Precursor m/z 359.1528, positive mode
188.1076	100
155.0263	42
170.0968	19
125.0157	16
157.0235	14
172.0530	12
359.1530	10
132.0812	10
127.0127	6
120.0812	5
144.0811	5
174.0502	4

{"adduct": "[M+H]+", "candidate_formulas": "C20H23ClN2O2 (+2.0 ppm), C9H21F2N8O3P (+3.6 ppm), C11H27N4O5PS (+4.3 ppm), C10H20F6N4O3 (+4.4 ppm), C13H25F3N4S2 (-4.9 ppm); 76 CHNOPSFCl formulas within 10 ppm", "formula": "C20H23ClN2O2", "precursor_ion": "C20H24ClN2O2+", "fragments": "188.1076 C12H14NO+, 172.0530 C8H11ClNO+, 170.0968 C12H12N+, 155.0263 C8H8ClO+, 144.0811 C10H10N+, 132.0812 C9H10N+, 125.0157 C7H6Cl+, 120.0812 C8H10N+", "smiles": "COc1cccc(Cl)c1CNC(C)c1cccc(N2CCCC2=O)c1", "instrument": "Bruker timsTOF Pro 2", "collision_energy": "stepped 20/40/60 eV", "ccs": "184.5"}
